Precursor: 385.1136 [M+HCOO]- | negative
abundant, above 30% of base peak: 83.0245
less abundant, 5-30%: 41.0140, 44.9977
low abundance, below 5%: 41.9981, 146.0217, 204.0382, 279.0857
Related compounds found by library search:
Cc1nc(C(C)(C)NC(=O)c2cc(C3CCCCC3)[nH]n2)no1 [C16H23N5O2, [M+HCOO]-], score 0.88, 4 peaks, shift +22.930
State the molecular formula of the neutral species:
C15H15F3N4O2
For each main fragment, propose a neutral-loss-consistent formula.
83.0245 C3H3N2O-, 41.0140 CHN2-
Which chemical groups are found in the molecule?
amide, pyridine, trifluoromethyl
Suggested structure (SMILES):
Cc1nc(C2(NC(=O)c3ccc(C(F)(F)F)nc3)CCCC2)no1
Instrument:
Orbitrap ID-X
Energy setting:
60% (normalized)
